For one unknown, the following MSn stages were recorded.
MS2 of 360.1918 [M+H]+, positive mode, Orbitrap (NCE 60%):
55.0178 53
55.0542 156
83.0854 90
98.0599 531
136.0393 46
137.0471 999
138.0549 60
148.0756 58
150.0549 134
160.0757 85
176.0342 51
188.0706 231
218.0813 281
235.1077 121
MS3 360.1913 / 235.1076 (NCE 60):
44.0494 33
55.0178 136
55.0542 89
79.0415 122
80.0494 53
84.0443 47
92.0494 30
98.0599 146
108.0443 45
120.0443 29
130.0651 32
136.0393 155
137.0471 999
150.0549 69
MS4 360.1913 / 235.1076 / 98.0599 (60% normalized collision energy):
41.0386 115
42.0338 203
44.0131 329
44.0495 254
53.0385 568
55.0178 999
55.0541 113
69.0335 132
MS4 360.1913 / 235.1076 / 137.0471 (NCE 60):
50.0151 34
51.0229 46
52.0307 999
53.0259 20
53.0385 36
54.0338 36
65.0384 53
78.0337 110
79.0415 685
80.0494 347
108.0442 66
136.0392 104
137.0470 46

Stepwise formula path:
C19H26N3O4+, minus C7H11NO gives C12H15N2O3+, minus C7H7NO2 gives C5H8NO+
C19H26N3O4+, minus C7H11NO gives C12H15N2O3+, minus C5H8NO gives C7H7NO2+
1. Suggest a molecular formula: C19H25N3O4
2. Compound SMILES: O=C(NCC1CC(=O)N(c2ccc3c(c2)OCO3)C1)NC1CCCCC1
